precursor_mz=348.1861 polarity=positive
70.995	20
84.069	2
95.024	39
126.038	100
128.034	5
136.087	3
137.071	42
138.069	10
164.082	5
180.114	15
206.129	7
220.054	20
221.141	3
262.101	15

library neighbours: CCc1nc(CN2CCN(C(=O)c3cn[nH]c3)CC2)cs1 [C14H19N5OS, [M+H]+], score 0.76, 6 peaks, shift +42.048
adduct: [M+H]+
formula: C17H25N5OS
precursor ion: C17H26N5OS+
smiles: CCc1nc(CN2CCN(C(=O)c3ccn(C(C)C)n3)CC2)cs1
instrument: Bruker timsTOF Pro 2
collision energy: 40 eV
ccs: 190.9
